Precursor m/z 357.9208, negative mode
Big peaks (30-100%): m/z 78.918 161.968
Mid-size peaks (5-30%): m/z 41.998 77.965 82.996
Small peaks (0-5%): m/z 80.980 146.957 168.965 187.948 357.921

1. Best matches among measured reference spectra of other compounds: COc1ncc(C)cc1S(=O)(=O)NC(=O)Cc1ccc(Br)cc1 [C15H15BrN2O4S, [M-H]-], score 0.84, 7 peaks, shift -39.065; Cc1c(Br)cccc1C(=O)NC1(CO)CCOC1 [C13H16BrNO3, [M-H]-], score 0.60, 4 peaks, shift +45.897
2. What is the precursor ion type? [M-H]-
3. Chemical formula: C12H10BrNO3S2
4. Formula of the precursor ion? C12H9BrNO3S2-
5. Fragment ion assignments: 161.968 C4H4NO2S2-, 78.918 Br-, 41.998 CNO-
6. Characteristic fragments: 78.918 = bromide; 41.998 = cyanate
7. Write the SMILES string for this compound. O=C(Cc1ccc(Br)cc1)NS(=O)(=O)c1cccs1
8. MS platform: Orbitrap ID-X
9. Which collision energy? NCE 45
